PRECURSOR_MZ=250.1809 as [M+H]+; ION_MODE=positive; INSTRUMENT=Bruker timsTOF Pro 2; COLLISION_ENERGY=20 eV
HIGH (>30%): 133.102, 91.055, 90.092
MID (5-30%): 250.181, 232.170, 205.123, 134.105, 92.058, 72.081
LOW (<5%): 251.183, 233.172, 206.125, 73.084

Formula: C15H23NO2. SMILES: CCCC(C(=O)N(CC)CCO)c1ccccc1.
